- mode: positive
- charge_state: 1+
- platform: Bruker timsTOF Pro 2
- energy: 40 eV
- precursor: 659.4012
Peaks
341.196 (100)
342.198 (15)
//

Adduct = [2M+Na]+
Formula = C17H26N4O2
